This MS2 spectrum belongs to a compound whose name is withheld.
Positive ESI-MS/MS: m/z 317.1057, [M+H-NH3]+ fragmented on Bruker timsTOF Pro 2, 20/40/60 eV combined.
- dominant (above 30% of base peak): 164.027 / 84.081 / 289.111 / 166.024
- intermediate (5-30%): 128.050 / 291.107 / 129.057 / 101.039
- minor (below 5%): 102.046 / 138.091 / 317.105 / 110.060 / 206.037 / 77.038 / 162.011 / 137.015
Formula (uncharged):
C17H20ClN3O2
Report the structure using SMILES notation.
NC(=O)C1CCCCN1C(=O)CCn1ccc2cc(Cl)ccc21
